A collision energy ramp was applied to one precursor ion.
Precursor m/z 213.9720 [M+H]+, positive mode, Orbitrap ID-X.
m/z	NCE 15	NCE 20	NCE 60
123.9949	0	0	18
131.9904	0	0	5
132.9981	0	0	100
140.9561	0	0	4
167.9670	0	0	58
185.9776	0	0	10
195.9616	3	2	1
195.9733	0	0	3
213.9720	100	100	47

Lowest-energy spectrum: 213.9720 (C8H5ClNO2S+) on top. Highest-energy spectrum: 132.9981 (C7H3NS+) on top.
{"fragments": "185.9776 C7H5ClNOS+, 167.9670 C7H3ClNS+, 132.9981 C7H3NS+", "formula": "C8H4ClNO2S", "smiles": "O=C(O)c1csc2cc(Cl)cnc12"}
